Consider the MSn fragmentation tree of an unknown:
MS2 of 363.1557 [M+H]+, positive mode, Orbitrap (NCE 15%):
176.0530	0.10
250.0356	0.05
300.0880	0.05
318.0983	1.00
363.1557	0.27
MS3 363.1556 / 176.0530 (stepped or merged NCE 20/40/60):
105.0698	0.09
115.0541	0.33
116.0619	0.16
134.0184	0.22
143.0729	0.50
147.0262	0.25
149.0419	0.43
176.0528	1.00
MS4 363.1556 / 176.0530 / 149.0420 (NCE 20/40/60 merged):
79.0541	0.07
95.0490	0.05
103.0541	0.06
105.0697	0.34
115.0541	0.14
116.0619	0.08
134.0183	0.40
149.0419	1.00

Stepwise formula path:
C19H27N2OS2+, minus C9H17NOS gives C10H10NS+, minus CHN gives C9H9S+
Q: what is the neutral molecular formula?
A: C19H26N2OS2
Q: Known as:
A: N-[2-(1-benzothiophen-3-yl)-2-(dimethylamino)ethyl]-2-(cyclopentylsulfanyl)acetamide
Q: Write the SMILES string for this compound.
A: CN(C)C(CNC(=O)CSC1CCCC1)c1csc2ccccc12
